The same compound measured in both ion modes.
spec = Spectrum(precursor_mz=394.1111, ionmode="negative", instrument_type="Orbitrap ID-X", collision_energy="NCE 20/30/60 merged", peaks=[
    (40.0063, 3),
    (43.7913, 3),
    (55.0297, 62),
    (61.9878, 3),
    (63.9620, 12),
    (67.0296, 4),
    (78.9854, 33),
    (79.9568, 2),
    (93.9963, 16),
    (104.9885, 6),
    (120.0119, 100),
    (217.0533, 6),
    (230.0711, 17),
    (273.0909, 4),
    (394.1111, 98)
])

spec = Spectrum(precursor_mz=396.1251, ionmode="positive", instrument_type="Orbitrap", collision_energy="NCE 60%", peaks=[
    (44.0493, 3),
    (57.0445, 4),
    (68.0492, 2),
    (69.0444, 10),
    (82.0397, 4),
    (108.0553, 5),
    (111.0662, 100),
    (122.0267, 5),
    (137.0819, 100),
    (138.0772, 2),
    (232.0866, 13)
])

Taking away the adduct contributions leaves 395.1184 from 394.1111 as [M-H]-, 395.1178 from 396.1251 as [M+H]+.
formula: C17H22ClN5O2S
fragments: from the [M-H]- precursor, 230.0711 C7H12N5O2S-; 120.0119 C3H6NO2S-; 93.9963 CH4NO2S-; 78.9854 CH3O2S-; 63.9620 O2S-
smiles: CC(NS(C)(=O)=O)c1nnc(N2CC=C(c3cccc(Cl)c3)CC2)n1C
